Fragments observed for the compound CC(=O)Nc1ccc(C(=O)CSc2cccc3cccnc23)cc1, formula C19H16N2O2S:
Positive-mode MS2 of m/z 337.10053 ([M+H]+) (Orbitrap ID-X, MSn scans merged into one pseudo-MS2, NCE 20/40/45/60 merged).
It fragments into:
337.10066 52
174.03713 100
161.02924 43
130.06499 30
129.05714 5
128.04933 5
117.05714 20
44.97931 20
